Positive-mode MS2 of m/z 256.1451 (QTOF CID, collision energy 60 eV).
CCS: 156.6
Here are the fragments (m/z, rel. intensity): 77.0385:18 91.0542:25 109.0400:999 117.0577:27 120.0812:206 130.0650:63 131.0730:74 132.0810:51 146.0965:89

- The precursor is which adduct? [M+H]+
- MolecularFormula: C15H17N3O
- Write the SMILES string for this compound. Cc1ccc2c(c1)CCCN2C(=O)c1cc(C)n[nH]1
